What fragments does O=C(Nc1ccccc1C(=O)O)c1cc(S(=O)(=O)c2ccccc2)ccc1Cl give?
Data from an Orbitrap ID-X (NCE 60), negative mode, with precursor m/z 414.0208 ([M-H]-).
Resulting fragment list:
- over 30%: 334.0531 [C19H12NO3S-] 209.0475 193.0526 165.0579 141.0012 [C6H5O2S-] 118.0294 [C7H4NO-] 63.9620 [O2S-] 41.9981 [CNO-]
- 5 to 30%: 306.0578 [C18H12NO2S-] 258.0220 [C13H8NO3S-] 242.0967 196.0397 194.0605 [C13H8NO-] 192.0452 [C13H6NO-] 181.0526 169.0531 168.0455 162.0193 [C8H4NO3-] 93.0341 [C6H5O-]
- up to 5%: 270.0921
